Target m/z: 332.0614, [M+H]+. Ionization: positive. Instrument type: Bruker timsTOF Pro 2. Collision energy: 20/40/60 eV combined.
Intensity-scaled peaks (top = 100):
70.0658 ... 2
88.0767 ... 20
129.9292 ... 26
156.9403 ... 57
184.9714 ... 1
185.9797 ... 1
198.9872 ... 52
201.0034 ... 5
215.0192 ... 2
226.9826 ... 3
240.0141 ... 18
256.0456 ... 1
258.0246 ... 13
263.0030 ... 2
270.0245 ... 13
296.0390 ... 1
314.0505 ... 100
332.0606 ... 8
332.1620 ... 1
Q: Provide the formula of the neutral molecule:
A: C12H18BrN3O3
Q: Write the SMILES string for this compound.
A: CC(C)c1ncc(Br)c(C(=O)N(C)CC(O)CO)n1
